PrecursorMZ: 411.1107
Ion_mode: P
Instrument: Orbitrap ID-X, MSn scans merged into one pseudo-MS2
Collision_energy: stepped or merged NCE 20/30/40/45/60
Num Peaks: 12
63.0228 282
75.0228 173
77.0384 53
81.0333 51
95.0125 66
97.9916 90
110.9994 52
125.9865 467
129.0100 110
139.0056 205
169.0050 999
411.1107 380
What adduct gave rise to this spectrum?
[M+H]+
Formula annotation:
C22H19ClN2O4
Assign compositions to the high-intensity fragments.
169.0050 C8H6ClO2+, 129.0100 C6H6ClO+, 125.9865 C6H3ClO+, 110.9994 C6H4Cl+, 97.9916 C5H3Cl+, 95.0125 C5H3O2+, 77.0384 C6H5+, 75.0228 C6H3+
Equivalents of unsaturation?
14
Can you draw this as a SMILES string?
c1c(NC(=O)c2cc(Cl)ccc2OC)ccc2c1CCCN2C(=O)c1ccco1
